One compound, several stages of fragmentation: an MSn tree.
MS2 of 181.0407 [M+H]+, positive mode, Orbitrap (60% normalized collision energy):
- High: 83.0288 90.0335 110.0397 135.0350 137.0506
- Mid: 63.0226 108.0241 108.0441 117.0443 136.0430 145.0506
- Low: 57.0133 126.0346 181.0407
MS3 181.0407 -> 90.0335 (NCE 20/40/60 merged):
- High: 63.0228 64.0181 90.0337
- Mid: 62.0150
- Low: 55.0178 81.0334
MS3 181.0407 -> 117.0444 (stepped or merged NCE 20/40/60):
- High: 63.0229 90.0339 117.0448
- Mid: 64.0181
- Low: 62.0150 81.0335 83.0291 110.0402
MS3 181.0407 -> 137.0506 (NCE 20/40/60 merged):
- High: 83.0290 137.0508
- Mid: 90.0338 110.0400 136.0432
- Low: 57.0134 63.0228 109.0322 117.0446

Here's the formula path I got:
C8H6FN2O2+ -(CHFO2)-> C7H5N2+
C8H6FN2O2+ -(CO2)-> C7H6FN2+
1. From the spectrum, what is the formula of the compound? C8H5FN2O2
2. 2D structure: O=C(O)c1cc2nc[nH]c2cc1F
3. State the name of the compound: 5-fluoro-1H-1,3-benzodiazole-6-carboxylic acid
